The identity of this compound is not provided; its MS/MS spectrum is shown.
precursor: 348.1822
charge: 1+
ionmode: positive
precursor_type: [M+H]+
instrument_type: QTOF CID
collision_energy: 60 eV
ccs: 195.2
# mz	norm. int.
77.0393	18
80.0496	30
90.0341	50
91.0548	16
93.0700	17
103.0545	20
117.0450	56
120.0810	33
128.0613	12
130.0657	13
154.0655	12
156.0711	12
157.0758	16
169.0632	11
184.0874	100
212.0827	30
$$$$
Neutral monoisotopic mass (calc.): 347.1746. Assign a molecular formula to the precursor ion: C20H22N5O+. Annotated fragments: 184.0874 C11H10N3+; 117.0450 C7H5N2+; 90.0341 C6H4N+. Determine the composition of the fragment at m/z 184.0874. C11H10N3+. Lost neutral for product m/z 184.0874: C9H12N2O. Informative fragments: 77.0393 = phenyl. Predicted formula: C20H21N5O. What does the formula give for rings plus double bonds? 13. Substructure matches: amide, benzene ring, pyrrolidine. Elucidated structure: O=C(c1ccc(-c2nc(C3CC3)n[nH]2)cc1)N1CCCC1c1ccc[nH]1.
